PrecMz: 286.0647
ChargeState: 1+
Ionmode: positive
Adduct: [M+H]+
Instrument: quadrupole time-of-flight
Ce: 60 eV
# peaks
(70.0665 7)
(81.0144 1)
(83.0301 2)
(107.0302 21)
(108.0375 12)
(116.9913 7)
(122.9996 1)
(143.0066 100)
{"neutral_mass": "285.0568", "formula": "C13H13ClFNO3", "diagnostic_ions": "70.0665 = pyrrolinium (proline/pyrrolidine immonium)", "smiles": "O=C(O)C1CCCN1C(=O)Cc1ccc(F)cc1Cl", "name": "(2R)-1-[2-(2-chloro-4-fluorophenyl)acetyl]pyrrolidine-2-carboxylic acid"}
